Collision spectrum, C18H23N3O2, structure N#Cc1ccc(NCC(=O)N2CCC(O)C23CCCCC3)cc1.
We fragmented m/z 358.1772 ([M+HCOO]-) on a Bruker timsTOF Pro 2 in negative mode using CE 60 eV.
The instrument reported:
strong (>30%): 102.034 [C7H4N-]
medium (5-30%): 117.046 [C7H5N2-] 131.062 [C8H7N2-] 150.094 [C9H12NO-]
weak (<5%): 104.050 [C7H6N-] 125.098 [C8H13O-] 129.045 [C8H5N2-] 152.107 157.041 [C9H5N2O-] 174.070 [C9H8N3O-]
CCS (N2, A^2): 186.2
